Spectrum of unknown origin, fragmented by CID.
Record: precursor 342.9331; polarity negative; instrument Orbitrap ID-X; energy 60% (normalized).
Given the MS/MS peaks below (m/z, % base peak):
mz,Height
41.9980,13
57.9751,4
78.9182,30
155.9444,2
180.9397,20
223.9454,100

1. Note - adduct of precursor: [M-H]-
2. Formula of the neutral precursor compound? C10H9BrN4OS2
3. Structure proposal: c1c(Br)cncc1C(=O)Nc1nnc(SCC)s1
